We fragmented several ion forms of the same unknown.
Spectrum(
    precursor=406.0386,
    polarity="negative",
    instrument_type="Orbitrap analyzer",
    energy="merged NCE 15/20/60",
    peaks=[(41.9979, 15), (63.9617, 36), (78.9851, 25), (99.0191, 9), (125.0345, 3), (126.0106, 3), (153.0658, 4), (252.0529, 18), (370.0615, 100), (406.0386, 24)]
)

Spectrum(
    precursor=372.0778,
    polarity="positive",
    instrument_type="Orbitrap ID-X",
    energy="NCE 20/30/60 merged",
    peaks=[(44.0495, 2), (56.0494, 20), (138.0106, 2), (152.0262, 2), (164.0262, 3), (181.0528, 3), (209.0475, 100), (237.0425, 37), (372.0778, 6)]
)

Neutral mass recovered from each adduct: 371.0692 from 406.0386 as [M+Cl]-; 371.0705 from 372.0778 as [M+H]+.
1. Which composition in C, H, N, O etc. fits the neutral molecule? C15H18ClN3O4S
2. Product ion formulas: from the [M+H]+ precursor, 237.0425 C11H10ClN2O2+, 209.0475 C10H10ClN2O+, 164.0262 C9H7ClN+, 56.0494 C3H6N+
3. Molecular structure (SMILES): O=C(CN1CCN(c2cccc(Cl)c2)C1=O)NC1CCS(=O)(=O)C1
